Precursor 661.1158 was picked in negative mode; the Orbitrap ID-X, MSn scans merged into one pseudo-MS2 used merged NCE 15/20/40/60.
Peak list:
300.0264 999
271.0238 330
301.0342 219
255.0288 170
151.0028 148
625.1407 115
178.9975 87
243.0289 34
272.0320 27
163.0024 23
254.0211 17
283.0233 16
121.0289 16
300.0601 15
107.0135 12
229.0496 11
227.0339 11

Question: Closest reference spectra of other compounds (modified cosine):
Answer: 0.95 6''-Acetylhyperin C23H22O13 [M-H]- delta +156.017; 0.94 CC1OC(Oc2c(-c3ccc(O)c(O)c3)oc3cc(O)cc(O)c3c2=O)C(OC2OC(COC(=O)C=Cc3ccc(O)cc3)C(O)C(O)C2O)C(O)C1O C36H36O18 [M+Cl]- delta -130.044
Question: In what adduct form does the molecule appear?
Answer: [M+Cl]-
Question: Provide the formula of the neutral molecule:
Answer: C27H30O17
Question: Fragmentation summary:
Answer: 271.0238 C14H7O6-, 151.0028 C7H3O4-
Question: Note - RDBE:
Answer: 13
Question: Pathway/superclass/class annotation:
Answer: Shikimates and Phenylpropanoids / Flavonoids
Question: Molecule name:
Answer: Quercetin 3-gentiobioside
Question: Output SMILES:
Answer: O=c1c(OC2OC(COC3OC(CO)C(O)C(O)C3O)C(O)C(O)C2O)c(-c2ccc(O)c(O)c2)oc2cc(O)cc(O)c12
Question: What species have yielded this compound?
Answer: Vicia faba, Vachellia tortilis, Arnica viscosa, Arnica venosa and 18 more
